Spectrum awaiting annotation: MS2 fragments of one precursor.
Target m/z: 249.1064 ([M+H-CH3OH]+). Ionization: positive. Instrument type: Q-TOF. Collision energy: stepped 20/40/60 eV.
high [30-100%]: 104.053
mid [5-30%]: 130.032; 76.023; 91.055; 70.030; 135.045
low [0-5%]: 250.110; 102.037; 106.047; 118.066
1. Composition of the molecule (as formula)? C14H20N2O2S
2. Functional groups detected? methoxy, urea, thioether, benzene ring
3. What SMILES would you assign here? c1(CNC(=O)N2CCSCC2)ccc(COC)cc1
